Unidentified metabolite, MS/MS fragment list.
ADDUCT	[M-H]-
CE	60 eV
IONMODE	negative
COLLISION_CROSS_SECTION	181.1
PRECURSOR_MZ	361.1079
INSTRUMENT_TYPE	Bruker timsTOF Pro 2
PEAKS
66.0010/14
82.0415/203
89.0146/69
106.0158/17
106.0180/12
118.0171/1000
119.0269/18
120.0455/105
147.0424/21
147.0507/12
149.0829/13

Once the [M-H]- adduct is accounted for, M = 361.1079 + 1.0073 = 362.1152 Da.
formula_candidates=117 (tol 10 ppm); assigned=C15H18N6O3S; error=-2.6 ppm; rdbe=10
Main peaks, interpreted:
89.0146 C5HN2-, loss of C10H16N4O3S
82.0415 C3H4N3-, loss of C12H13N3O3S
Substructure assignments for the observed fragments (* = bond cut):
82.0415 *c1nc(C)nn1*
The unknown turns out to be 3-ethyl-N-{2-methyl-5H,6H,7H,8H-[1,2,4]triazolo[1,5-a]pyridin-8-yl}-[1,2]oxazolo[5,4-b]pyridine-5-sulfonamide; its formula is C15H18N6O3S and its SMILES is CCc1noc2ncc(S(=O)(=O)NC3CCCn4nc(C)nc43)cc12.
